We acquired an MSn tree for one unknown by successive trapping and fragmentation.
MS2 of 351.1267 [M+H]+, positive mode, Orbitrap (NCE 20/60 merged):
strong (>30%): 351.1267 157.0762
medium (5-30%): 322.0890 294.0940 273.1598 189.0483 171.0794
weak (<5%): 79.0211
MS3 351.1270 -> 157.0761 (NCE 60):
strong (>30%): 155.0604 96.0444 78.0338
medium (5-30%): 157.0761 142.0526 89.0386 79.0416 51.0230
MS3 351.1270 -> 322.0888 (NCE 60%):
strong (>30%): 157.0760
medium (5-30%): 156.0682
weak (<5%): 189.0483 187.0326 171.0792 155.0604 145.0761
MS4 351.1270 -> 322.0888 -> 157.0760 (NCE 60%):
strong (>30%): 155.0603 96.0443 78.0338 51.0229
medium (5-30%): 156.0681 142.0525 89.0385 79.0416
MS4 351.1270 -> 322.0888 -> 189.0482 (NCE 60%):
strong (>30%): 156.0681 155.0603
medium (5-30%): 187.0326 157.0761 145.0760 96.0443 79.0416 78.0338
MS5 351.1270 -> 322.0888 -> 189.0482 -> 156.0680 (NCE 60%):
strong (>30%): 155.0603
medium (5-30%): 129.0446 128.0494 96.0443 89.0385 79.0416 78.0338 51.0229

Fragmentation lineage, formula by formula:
C19H19N4OS+ -(C2H5)-> C17H14N4OS+ -(C7H5N2O)-> C10H9N2S+ -(HS)-> C10H8N2+
formula: C19H18N4OS
class: Organoheterocyclic compounds > Imidazopyridines
smiles: CCOc1ccc(Nc2nc(-c3c(C)nc4ccccn34)cs2)cc1
